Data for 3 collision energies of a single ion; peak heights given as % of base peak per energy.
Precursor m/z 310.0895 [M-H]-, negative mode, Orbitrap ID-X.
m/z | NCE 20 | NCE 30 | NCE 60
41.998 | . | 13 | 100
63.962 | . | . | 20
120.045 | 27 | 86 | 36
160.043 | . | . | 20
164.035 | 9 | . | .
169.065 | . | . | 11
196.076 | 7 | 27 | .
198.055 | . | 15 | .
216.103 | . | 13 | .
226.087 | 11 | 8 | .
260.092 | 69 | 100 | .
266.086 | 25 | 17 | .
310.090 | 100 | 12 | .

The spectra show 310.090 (C15H14F2NO4-) as the strongest signal at low energy, with 41.998 (CNO-) taking its place at high energy.
Which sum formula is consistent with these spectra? C15H15F2NO4. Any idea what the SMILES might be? O=C(O)c1cccc(C(=O)NCC23OCCCC2C3(F)F)c1.
